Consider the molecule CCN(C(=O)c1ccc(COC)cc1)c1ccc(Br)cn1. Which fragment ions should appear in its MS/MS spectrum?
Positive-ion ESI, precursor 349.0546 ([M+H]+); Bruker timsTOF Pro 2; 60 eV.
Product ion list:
89.040 999
149.062 250
117.058 242
148.077 229
121.066 60
91.055 33
118.042 30
116.051 30
155.945 27
104.051 21
Collision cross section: 176.6
